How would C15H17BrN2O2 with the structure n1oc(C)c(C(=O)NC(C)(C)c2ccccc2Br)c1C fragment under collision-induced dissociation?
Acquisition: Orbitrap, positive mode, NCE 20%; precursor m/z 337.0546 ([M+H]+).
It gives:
124.0391[0.03] 141.0657[1.00] 168.9647[0.22] 196.9960[0.38]
